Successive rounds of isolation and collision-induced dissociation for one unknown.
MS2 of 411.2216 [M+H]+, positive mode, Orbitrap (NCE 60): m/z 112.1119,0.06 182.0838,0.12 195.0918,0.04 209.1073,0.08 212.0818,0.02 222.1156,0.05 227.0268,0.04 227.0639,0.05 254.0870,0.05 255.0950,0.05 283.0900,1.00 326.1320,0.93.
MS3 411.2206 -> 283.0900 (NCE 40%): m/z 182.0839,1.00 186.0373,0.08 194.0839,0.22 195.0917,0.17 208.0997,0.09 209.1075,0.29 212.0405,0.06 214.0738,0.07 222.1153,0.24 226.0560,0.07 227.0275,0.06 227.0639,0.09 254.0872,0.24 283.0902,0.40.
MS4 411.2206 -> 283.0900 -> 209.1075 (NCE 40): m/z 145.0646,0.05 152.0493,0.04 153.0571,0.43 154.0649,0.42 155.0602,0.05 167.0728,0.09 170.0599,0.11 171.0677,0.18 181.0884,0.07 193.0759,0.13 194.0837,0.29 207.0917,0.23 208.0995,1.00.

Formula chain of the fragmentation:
C23H31N4OS+ -(C7H16N2)-> C16H15N2OS+ -(C2H2OS)-> C14H13N2+
Question: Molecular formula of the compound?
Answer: C23H30N4OS
Question: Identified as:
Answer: N-[2-(PIPERIDIN-1-YL)ETHYL]-4-[6-(THIOMORPHOLIN-4-YL)PYRIDIN-3-YL]BENZAMIDE
Question: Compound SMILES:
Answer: O=C(NCCN1CCCCC1)c1ccc(-c2ccc(N3CCSCC3)nc2)cc1
